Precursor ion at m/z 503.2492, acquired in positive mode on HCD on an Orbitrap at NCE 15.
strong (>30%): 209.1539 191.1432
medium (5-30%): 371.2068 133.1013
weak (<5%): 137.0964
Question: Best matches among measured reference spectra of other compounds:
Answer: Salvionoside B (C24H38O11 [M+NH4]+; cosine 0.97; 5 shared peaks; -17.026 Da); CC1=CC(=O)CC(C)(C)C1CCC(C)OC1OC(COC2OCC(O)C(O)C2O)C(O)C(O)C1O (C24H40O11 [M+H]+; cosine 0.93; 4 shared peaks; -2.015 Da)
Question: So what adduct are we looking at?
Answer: [M+H]+
Question: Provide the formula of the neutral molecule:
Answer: C24H38O11
Question: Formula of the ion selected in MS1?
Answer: C24H39O11+
Question: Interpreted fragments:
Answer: 371.2068 C19H31O7+; 209.1539 C13H21O2+; 191.1432 C13H19O+; 133.1013 C10H13+
Question: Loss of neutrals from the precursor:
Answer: C5H8O4 (an anhydropentose) to 371.2068
Question: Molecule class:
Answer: Fatty Acyls / Fatty acyl glycosides
Question: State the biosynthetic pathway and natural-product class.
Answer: Terpenoids > Apocarotenoids
Question: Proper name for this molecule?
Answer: Eriojaposide A
Question: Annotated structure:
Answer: CC1=CC(=O)CC(C)(C)C1C=CC(C)OC1OC(COC2OCC(O)C(O)C2O)C(O)C(O)C1O
Question: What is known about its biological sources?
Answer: Eriobotrya japonica
